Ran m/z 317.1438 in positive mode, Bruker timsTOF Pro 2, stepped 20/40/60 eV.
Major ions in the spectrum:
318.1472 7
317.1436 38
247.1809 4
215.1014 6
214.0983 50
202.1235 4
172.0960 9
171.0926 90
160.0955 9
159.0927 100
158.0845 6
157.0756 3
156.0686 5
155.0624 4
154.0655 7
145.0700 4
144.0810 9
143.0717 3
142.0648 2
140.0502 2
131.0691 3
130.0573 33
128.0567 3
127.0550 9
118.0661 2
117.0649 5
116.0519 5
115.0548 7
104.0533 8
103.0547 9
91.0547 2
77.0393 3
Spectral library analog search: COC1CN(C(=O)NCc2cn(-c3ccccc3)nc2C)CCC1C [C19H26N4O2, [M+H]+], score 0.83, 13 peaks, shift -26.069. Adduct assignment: [M+H]+. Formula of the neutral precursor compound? C16H20N4OS. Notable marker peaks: 77.0393 = phenyl. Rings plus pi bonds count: 9. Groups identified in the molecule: urea, thioether, benzene ring, pyrazole. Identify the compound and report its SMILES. N(Cc1cn(C)nc1-c1ccccc1)C(=O)N1CCSCC1. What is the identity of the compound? N-[(1-methyl-3-phenyl-1H-pyrazol-4-yl)methyl]thiomorpholine-4-carboxamide.
